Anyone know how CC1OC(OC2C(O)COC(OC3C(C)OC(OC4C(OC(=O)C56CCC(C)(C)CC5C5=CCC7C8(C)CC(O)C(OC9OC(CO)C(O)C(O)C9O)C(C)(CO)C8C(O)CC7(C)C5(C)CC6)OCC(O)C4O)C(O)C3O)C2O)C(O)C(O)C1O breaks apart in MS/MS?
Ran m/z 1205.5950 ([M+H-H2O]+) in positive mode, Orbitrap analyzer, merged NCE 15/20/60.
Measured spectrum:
strong (>30%): 83.0489 [C5H7O+] 85.0282 [C4H5O2+] 111.0439 [C6H7O2+] 279.1083 [C11H19O8+] 293.1238 [C12H21O8+] 439.3214 451.3217 469.3316
